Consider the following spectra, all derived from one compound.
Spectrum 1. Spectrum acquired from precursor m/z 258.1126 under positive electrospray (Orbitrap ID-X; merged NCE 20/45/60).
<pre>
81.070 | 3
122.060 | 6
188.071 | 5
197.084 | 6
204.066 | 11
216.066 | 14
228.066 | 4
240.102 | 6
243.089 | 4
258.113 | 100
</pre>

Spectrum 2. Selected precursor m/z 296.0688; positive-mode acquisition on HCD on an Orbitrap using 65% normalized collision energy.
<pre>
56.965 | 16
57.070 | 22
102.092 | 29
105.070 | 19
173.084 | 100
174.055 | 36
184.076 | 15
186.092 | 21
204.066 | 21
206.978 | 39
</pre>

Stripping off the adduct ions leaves 257.1053 from 258.1126 as [M+H]+; 257.1056 from 296.0688 as [M+K]+.
Question: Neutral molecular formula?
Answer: C15H15NO3
Question: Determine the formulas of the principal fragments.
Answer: from the [M+K]+ precursor, 186.092 C12H12NO+, 184.076 C12H10NO+, 174.055 C10H8NO2+, 173.084 C11H11NO+, 57.070 C4H9+
Question: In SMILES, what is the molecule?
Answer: COc1ccc2[nH]c(=O)c3c(c2c1)OC(C)(C)C=C3
Question: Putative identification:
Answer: Haplamine
Question: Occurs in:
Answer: Haplophyllum acutifolium, Haplophyllum villosum, among others
